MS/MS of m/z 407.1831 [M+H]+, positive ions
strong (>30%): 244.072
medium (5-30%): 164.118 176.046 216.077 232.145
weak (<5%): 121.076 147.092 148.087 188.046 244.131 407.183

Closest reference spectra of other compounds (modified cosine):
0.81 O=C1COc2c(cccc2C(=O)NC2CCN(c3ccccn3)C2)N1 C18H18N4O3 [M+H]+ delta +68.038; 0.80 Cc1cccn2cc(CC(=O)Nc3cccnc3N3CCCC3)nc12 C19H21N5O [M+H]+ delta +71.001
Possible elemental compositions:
C18H31O8P (+0.4 ppm), C21H22N6O3 (+1.2 ppm), C12H28ClFN6O6 (+3.8 ppm); 69 CHNOPSFCl formulas within 5 ppm
Which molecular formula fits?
C21H22N6O3
Predicted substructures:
amide, pyridine, piperazine, furan
What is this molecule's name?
7-{4-OXO-4-[4-(2-PYRIDYL)PIPERAZINO]BUTYL}FURO[2',3':4,5]PYRROLO[1,2-D][1,2,4]TRIAZIN-8(7H)-ONE
Report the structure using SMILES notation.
O=C(CCCn1ncn2c(cc3occc32)c1=O)N1CCN(c2ccccn2)CC1
Instrument:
Orbitrap ID-X
Which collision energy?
NCE 30%
